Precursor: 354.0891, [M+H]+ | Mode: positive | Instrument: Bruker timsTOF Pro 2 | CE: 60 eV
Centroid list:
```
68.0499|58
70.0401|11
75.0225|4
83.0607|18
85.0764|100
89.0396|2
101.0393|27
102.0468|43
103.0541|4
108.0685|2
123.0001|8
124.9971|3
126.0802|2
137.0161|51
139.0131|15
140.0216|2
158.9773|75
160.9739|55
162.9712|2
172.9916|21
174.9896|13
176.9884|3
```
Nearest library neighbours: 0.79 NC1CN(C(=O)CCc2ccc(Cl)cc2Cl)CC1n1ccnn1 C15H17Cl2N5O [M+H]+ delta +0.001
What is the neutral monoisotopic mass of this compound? 353.0810
Deduce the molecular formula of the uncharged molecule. C15H17Cl2N5O
Which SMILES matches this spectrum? NC1CN(C(=O)CCc2ccc(Cl)c(Cl)c2)CC1n1ccnn1
What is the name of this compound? 1-[(3R,4S)-3-amino-4-(1H-1,2,3-triazol-1-yl)pyrrolidin-1-yl]-3-(3,4-dichlorophenyl)propan-1-one
